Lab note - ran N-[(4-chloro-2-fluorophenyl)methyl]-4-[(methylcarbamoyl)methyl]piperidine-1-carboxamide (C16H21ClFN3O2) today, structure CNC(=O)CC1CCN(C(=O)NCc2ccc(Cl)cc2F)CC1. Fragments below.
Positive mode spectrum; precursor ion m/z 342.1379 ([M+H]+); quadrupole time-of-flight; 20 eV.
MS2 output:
126.0918 66 C7H12NO+
140.1075 10 C8H14NO+
143.0065 2 C7H5ClF+
152.0710 3 C8H10NO2+
157.1342 7 C8H17N2O+
183.1136 100 C9H15N2O2+
342.1379 17 C16H22ClFN3O2+
